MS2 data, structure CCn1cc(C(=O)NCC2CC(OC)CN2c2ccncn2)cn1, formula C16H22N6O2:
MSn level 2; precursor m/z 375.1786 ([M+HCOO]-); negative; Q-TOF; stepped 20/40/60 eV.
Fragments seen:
strong (>30%): 297.1478 [C15H17N6O-] 329.1729 [C16H21N6O2-]
medium (5-30%): 138.0681 [C6H8N3O-]
